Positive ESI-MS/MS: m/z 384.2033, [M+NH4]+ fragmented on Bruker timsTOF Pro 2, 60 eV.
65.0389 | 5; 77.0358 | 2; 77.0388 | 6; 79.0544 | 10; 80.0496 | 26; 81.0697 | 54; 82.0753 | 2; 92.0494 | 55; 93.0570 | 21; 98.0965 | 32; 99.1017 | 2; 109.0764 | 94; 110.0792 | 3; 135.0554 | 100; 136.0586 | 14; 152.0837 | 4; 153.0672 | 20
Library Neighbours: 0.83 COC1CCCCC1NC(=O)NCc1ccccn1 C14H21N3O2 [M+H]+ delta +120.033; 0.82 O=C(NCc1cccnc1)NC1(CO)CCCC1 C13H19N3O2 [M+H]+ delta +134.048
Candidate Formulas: C20H22N4O3 (+0.8 ppm), C20H30O2S2 (+2.1 ppm), C18H32Cl2O3 (-9.2 ppm); 65 CHNOPSFCl formulas within 10 ppm
Formula: C20H22N4O3
Fragments: 135.0554 C7H7N2O+; 109.0764 C6H9N2+; 93.0570 C6H7N+; 92.0494 C6H6N+; 80.0496 C5H6N+
Diagnostic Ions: 77.0388 = phenyl
Groups: amide, lactam, benzene ring, pyridine
Smiles: CC(=O)Nc1ccc(CNC(=O)C2CC(=O)N(C)C2c2cccnc2)cc1
